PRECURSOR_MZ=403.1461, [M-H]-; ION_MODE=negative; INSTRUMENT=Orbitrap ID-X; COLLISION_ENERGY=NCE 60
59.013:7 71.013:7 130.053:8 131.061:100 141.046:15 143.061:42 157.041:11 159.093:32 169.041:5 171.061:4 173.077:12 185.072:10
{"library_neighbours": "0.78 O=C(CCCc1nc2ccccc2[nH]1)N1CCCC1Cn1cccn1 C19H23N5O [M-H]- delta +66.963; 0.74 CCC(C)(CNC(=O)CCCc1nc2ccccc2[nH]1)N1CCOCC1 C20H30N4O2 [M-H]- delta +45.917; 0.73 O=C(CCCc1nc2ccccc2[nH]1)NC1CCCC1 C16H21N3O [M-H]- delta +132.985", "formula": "C24H21FN2O3", "class": "Benzenoids > Naphthalenes", "smiles": "C(#N)c1ccc(CCCC(=O)O)c(NC(=O)C(C)c2ccc(F)c3ccccc23)c1", "name": "ONO-AE3-208"}
